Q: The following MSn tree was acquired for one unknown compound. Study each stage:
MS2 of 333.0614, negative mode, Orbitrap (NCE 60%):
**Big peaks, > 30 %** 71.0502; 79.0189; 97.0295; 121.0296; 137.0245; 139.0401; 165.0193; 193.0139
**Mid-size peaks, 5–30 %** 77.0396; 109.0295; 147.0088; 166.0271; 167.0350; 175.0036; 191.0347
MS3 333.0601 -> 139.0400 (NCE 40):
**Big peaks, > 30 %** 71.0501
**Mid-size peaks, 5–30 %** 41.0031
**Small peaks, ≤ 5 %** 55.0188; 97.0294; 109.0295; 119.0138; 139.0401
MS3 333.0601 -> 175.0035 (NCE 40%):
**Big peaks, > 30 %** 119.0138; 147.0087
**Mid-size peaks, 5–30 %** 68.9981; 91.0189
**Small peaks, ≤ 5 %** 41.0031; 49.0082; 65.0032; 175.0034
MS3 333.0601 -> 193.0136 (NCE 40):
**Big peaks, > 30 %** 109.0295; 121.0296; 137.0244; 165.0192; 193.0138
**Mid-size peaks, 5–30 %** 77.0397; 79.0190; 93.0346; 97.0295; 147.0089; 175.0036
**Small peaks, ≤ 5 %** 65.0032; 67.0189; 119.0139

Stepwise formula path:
C16H13O8- -(C9H6O5)-> C7H7O3-
C16H13O8- -(C7H10O4)-> C9H3O4-
C16H13O8- -(C7H8O3)-> C9H5O5-
adduct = [M-H]-
formula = C16H14O8
class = Phenylpropanoids and polyketides > Flavonoids > Flavans
np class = Shikimates and Phenylpropanoids / Flavonoids
smiles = Cc1c(O)cc2c(c1O)C(=O)C(O)C(c1cc(O)c(O)c(O)c1)O2
name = Cedrin
main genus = Cedrus
